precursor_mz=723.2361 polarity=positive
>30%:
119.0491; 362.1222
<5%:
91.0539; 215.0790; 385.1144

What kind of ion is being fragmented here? [2M+H]+
Candidate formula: C19H20FNO3S
Elucidated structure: Cc1ccc(C(=O)N(Cc2ccccc2F)C2CCS(=O)(=O)C2)cc1
MS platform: Bruker timsTOF Pro 2
Which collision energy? 20/40/60 eV combined
CCS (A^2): 258.9
